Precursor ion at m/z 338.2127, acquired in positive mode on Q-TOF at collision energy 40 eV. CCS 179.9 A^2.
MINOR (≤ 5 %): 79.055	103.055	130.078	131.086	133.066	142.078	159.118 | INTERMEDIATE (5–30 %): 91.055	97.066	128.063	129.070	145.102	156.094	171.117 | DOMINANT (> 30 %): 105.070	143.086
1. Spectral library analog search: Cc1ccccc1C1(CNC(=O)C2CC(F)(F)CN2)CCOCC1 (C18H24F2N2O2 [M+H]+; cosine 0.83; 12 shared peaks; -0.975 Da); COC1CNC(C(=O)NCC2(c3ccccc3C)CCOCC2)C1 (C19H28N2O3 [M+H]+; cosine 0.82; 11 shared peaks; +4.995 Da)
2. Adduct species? [M+H]+
3. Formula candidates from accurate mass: C14H29ClFN5O (+2.8 ppm), C22H27NO2 (+3.7 ppm), C12H25F2N7O2 (+4.9 ppm), C19H31NO2S (-6.3 ppm), C15H24FN7O (+8.3 ppm); 21 CHNOPSFCl formulas within 10 ppm
4. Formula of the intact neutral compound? C22H27NO2
5. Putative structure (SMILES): N(CC1(c2ccccc2C)CCOCC1)C(=O)CCc1ccccc1
